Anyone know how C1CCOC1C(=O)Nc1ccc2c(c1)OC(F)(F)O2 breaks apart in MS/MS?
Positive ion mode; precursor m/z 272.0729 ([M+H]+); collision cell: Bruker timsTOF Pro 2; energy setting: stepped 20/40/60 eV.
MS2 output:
**Big peaks, 30-100%** 71.0494
**Mid-size peaks, 5-30%** 272.0736 172.0218 106.0294
**Small peaks, 0-5%** 184.0215 80.0131
Collision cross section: 156.9
